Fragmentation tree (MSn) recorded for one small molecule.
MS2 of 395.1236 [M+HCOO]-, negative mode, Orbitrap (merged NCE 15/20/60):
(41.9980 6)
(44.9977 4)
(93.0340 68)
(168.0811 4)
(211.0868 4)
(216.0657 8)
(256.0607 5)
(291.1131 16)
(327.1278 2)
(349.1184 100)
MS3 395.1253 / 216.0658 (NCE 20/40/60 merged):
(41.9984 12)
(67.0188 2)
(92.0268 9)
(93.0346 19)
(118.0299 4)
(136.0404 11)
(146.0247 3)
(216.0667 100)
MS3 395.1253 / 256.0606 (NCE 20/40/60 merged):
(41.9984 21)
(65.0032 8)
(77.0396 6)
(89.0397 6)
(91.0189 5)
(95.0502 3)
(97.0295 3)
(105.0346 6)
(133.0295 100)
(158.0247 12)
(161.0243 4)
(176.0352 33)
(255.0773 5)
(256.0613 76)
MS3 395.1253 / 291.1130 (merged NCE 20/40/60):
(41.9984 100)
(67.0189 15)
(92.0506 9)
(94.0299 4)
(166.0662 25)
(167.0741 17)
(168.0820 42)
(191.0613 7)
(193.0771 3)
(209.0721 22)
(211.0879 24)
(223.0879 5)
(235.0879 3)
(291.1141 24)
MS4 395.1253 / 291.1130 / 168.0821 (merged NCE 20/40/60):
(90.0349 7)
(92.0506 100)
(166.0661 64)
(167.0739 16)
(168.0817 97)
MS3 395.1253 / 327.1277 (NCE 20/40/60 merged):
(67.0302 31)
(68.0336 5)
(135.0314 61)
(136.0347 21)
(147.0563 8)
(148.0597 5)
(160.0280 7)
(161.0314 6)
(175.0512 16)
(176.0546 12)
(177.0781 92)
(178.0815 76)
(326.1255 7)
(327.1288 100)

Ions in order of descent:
C21H19N2O6-, minus C7H9NO2 gives C14H10NO4-
Formula: C20H18N2O4
Smiles: O=C(COc1ccccc1)Nc1cccc(C(=O)NCc2ccco2)c1
